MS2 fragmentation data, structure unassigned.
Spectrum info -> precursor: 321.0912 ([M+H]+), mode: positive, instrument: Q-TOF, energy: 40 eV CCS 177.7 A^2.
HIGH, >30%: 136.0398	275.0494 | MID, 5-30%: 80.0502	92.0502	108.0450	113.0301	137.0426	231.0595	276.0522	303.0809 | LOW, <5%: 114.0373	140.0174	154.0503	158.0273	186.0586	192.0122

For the [M+H]+ case the neutral comes to 321.0912 - 1.0073 = 320.0839 Da.
Elemental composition C15H16N2O4S (+2.6 ppm, RDBE 9), picked from 79 formulas within 10 ppm.
Taking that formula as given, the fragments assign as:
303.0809 C15H15N2O3S+, loss of water (H2O)
275.0494 C13H11N2O3S+, loss of ethanol (C2H6O)
231.0595 C12H11N2OS+, loss of C3H6O3
136.0398 C7H6NO2+, loss of C8H11NO2S
114.0373 C5H8NS+, loss of C10H9NO4
113.0301 C5H7NS+, loss of C10H10NO4
108.0450 C6H6NO+, loss of C9H11NO3S
92.0502 C6H6N+, loss of C9H11NO4S
80.0502 C5H6N+, loss of C10H11NO4S
Explained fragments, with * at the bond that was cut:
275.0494 *C(=O)c1sc(NC(=O)c2c[nH]c(C)cc2=O)cc1C
136.0398 *C(=O)c1c[nH]c(C)cc1=O
114.0373 *Nc1cc(C)c(*)s1
113.0301 *Nc1cc(C)c(*)s1
Our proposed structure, O=c1cc(C)[nH]cc1C(=O)Nc1cc(C)c(C(=O)OCC)s1, matches the formula C15H16N2O4S.
